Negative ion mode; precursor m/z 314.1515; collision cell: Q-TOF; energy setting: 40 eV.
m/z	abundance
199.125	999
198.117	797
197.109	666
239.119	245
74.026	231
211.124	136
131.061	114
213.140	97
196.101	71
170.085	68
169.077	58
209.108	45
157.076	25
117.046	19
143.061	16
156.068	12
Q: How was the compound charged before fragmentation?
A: [M-H]-
Q: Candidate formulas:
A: C17H21N3O3 (+1.5 ppm), C16H26ClNO3 (-4.3 ppm), C11H22N7O2P (+4.8 ppm); 34 CHNOPSFCl formulas within 10 ppm
Q: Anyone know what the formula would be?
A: C17H21N3O3
Q: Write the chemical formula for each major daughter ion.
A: 239.119 C15H15N2O-, 199.125 C13H15N2-, 198.117 C13H14N2-, 197.109 C13H13N2-, 74.026 C2H4NO2-
Q: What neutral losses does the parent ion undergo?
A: C2H5NO2 (glycine) to 239.119
Q: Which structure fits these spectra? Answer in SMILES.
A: C1(c2nc3ccccc3n2CC(=O)NCC(=O)O)CCCCC1
